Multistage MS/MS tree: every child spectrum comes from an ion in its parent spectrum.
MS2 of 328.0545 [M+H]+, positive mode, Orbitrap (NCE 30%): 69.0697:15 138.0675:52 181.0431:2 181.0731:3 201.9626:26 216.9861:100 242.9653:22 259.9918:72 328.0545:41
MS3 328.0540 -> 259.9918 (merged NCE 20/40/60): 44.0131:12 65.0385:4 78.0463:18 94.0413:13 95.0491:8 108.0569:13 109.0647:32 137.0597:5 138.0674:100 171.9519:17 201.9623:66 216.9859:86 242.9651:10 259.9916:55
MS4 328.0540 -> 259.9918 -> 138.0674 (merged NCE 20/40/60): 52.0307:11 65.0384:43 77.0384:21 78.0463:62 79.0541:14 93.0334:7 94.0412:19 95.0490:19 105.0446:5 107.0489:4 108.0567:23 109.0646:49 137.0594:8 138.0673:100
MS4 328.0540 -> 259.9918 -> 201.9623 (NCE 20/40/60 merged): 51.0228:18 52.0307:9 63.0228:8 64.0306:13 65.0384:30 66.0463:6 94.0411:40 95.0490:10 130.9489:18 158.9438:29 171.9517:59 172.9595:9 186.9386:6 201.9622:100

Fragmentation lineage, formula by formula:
C14H19BrNO3+ -(C5H8)-> C9H11BrNO3+ -(CHBrNO)-> C8H10O2+
C14H19BrNO3+ -(C5H8)-> C9H11BrNO3+ -(C2H4NO)-> C7H7BrO2+
So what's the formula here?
C14H18BrNO3
Exam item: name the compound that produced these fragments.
4-bromo-N-cyclopentyl-3,5-dimethoxybenzamide
Predicted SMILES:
COc1cc(C(=O)NC2CCCC2)cc(OC)c1Br
